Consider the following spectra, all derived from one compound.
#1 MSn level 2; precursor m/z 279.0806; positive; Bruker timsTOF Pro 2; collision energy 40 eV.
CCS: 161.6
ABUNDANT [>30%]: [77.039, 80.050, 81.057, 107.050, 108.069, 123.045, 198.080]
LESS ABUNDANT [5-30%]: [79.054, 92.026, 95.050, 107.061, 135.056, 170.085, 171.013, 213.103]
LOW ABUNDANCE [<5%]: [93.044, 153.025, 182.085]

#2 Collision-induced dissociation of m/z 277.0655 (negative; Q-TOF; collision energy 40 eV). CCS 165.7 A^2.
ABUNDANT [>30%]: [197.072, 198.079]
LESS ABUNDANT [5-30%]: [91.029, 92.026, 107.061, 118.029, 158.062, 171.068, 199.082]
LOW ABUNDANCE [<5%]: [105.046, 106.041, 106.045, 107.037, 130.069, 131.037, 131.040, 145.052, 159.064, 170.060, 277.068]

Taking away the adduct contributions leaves 278.0733 from 279.0806 as [M+H]+; 278.0728 from 277.0655 as [M-H]-.
formula: C13H14N2O3S
fragments: from the [M+H]+ precursor, 108.069 C6H8N2+; 107.050 C7H7O+; 92.026 C6H4O+; 80.050 C5H6N+; 77.039 C6H5+
smiles: COc1ccc(S(=O)(=O)Nc2cc(C)ccn2)cc1
name: 4-methoxy-N-(4-methylpyridin-2-yl)benzene-1-sulfonamide
